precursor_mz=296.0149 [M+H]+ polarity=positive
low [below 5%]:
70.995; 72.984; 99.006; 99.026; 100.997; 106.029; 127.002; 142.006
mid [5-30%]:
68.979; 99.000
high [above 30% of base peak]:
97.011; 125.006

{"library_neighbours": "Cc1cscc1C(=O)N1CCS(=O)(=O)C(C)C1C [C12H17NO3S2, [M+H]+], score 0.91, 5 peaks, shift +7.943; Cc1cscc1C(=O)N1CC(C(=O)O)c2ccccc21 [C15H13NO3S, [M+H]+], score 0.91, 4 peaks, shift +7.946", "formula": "C13H10ClNO3S", "fragments": "142.006 C6H5ClNO+; 125.006 C6H5OS+; 97.011 C5H5S+", "smiles": "c1(NC(=O)c2cscc2C)ccc(C(=O)O)c(Cl)c1", "instrument": "Bruker timsTOF Pro 2", "collision_energy": "60 eV", "ccs": "167.8"}
